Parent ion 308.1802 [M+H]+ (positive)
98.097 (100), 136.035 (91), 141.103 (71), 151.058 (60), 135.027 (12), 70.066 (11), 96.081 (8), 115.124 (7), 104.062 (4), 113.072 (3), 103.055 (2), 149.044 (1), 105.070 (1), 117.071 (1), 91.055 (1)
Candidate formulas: C16H25N3OS (+3.5 ppm), C15H27ClFNO2 (+4.8 ppm), C18H23F2NO (-6.0 ppm), C17H26NO2P (+9.1 ppm), C15H24F3NO2 (-9.7 ppm); 19 CHNOPSFCl formulas within 10 ppm
Formula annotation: C16H25N3OS
Interpreted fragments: 151.058 C9H11S+, 141.103 C7H13N2O+, 136.035 C8H8S+, 135.027 C8H7S+, 115.124 C6H15N2+, 98.097 C6H12N+, 96.081 C6H10N+, 70.066 C4H8N+
2D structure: CSc1ccccc1C(C)NC(=O)NC1CCN(C)CC1
Instrument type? Bruker timsTOF Pro 2
Energy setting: 40 eV
Collision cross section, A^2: 173.0
